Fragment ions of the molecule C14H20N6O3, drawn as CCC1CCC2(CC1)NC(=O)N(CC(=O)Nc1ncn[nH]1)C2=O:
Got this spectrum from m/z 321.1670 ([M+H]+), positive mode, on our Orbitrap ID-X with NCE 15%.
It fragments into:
85.0507:0.95 <C2H5N4+>|141.0910:0.03|181.1337:0.27 <C10H17N2O+>|209.1285:0.68 <C11H17N2O2+>|227.1391:1.00
237.1235:0.90 <C12H17N2O3+>|321.1669:0.17 <C14H21N6O3+>
